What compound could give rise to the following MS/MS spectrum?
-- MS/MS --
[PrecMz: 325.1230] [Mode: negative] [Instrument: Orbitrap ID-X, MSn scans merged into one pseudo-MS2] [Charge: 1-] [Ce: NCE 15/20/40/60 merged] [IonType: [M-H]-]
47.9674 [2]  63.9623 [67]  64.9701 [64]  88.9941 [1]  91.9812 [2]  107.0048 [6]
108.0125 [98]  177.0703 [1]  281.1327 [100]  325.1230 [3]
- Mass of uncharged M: 326.1300
- Ion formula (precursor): C15H21N2O4S-
- Main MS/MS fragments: 281.1327 C14H21N2O2S-; 108.0125 C2H6NO2S-; 63.9623 O2S-
- Give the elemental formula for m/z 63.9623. O2S-
- Which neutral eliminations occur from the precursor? CO2 (carbon dioxide) to 281.1327
- Proposed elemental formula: C15H22N2O4S
- How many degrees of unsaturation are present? 6
- Which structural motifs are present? carboxylic acid, tertiary amine, sulfonamide, benzene ring, pyrrolidine
- Any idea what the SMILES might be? CCNS(=O)(=O)C1CCN(C(C(=O)O)c2ccccc2C)C1
